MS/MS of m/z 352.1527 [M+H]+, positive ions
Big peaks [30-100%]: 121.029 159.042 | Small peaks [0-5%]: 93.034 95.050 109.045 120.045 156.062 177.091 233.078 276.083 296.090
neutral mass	351.1446
formula	C19H20F3NO2
rdbe	9
groups	amide, benzene ring, trifluoromethyl
name	4-[(propan-2-yloxy)methyl]-N-{[3-(trifluoromethyl)phenyl]methyl}benzamide
smiles	CC(C)OCc1ccc(C(=O)NCc2cccc(C(F)(F)F)c2)cc1
instrument	Bruker timsTOF Pro 2
collision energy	40 eV
ccs	191.8
